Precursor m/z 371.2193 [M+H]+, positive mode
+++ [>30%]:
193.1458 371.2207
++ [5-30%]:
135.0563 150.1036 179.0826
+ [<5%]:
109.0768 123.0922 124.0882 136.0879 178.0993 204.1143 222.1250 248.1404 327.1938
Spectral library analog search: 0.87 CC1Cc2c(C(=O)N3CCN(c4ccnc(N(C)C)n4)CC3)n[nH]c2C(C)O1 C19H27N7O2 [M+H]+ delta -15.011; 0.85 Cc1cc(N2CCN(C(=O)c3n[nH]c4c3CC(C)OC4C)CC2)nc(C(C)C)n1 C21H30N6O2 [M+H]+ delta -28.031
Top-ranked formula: C19H26N6O2
Peak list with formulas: 204.1143 C11H14N3O+; 193.1458 C10H17N4+; 179.0826 C9H11N2O2+; 150.1036 C8H12N3+; 135.0563 C7H7N2O+
2D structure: Cc1cc(N2CCN(C(=O)c3n[nH]c4c3CC(C)OC4C)CC2)nc(C)n1
Instrument: Bruker timsTOF Pro 2
Energy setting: stepped 20/40/60 eV
CCS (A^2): 200.9
